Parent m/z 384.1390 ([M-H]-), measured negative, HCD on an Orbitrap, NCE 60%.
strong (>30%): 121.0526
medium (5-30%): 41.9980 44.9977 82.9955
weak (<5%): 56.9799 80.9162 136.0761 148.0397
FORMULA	C20H23N3O3S
SMILES	COc1ccc(C)cc1NC(=O)N1CC2CC(NC(=O)c3cccs3)C1C2
